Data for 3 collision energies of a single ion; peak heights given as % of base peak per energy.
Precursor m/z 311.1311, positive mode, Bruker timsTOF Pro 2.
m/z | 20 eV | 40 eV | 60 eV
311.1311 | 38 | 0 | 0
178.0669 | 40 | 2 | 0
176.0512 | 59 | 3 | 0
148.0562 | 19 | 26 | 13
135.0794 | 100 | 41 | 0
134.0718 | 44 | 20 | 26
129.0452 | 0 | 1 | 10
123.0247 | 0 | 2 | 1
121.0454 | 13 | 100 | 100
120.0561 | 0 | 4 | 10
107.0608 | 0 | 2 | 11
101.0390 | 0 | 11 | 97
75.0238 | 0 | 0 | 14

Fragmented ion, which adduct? [M+H]+. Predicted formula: C17H15FN4O. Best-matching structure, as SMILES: Fc1cccc(-c2nc(CN3CCc4cncnc4C3)co2)c1.
